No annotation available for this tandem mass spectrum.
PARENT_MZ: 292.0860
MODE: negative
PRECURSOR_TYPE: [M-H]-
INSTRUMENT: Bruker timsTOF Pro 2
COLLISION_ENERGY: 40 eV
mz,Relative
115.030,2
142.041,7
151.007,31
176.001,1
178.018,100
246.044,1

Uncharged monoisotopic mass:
293.0931
Ion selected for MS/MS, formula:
C14H15ClN3O2-
What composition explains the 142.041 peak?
C8H4N3-
Fragment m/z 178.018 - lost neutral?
C6H10O2
Chemical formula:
C14H16ClN3O2
What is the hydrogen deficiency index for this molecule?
8
Output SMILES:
CCOC(=O)C(C)CNc1ncnc2cc(Cl)ccc12
Identity:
ethyl 3-[(7-chloroquinazolin-4-yl)amino]-2-methylpropanoate
